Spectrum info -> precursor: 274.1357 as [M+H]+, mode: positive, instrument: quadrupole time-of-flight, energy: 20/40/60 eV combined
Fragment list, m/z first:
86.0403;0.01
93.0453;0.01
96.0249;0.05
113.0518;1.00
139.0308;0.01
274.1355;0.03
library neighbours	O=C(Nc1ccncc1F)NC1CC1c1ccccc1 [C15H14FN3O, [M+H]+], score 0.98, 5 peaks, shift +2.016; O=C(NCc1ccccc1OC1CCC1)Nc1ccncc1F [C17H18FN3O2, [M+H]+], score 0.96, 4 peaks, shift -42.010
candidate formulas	C12H17F2N3O2 (-1.7 ppm), C15H16FN3O (+2.5 ppm), C7H20FN5O3S (+4.9 ppm), C12H20FN3OS (-9.8 ppm); 16 CHNOPSFCl formulas within 10 ppm
formula	C15H16FN3O
fragments	113.0518 C5H6FN2+, 96.0249 C5H3FN+
smiles	O=C(NCCCc1ccccc1)Nc1ccncc1F
name	3-(3-fluoropyridin-4-yl)-1-(3-phenylpropyl)urea
